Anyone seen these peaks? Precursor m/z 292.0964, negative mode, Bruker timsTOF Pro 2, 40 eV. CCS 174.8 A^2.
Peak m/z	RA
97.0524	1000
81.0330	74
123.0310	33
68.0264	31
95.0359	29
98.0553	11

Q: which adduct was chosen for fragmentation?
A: [M-H]-
Q: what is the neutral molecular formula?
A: C13H16ClN5O
Q: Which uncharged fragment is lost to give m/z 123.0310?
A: C9H12ClN
Q: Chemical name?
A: 2-(4-chlorophenyl)-2-(dimethylamino)-N-[(4H-1,2,4-triazol-3-yl)methyl]acetamide
Q: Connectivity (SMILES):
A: CN(C)C(C(=O)NCc1nnc[nH]1)c1ccc(Cl)cc1
